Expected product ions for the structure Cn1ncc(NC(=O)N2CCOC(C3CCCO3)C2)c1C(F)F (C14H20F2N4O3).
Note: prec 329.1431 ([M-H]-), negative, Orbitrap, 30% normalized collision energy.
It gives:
[96.0563, 32](C4H6N3-) [99.0447, 20](C5H7O2-) [108.0815, 100](C7H10N-) [126.0920, 28](C7H12NO-) [138.0921, 39](C8H12NO-) [156.1027, 29](C8H14NO2-) [189.0772, 24](C9H9N4O-) [259.1184, 19]
[288.1227, 22] [329.1432, 51](C14H19F2N4O3-)
